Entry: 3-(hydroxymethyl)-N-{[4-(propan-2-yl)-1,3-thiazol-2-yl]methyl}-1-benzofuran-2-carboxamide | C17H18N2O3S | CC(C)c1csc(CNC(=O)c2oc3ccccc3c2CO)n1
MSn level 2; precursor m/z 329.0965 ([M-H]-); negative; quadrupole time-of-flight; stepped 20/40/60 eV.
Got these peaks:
111.0144, int 6 C5H5NS-
117.0343, int 100 C8H5O-
126.0380, int 24 C6H8NS-
147.0450, int 4 C9H7O2-
181.0439, int 23 C8H9N2OS-
299.0870, int 29 C16H15N2O2S-
329.0976, int 52 C17H17N2O3S-
